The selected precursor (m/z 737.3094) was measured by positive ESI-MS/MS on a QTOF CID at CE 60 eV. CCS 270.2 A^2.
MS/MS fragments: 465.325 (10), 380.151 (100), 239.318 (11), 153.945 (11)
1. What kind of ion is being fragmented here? [2M+Na]+
2. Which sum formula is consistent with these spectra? C20H24ClN3O
